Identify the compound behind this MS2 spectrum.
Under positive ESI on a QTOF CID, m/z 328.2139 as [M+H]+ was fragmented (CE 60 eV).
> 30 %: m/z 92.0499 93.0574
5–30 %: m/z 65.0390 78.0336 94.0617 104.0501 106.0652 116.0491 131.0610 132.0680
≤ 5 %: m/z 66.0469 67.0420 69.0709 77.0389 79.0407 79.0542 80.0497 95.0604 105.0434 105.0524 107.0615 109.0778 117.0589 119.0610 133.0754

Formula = C18H25N5O
Smiles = CC(C)CC1(CNC(=O)c2cn(Cc3cccnc3)nn2)CCC1
Name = N-{[1-(2-methylpropyl)cyclobutyl]methyl}-1-[(pyridin-3-yl)methyl]-1H-1,2,3-triazole-4-carboxamide
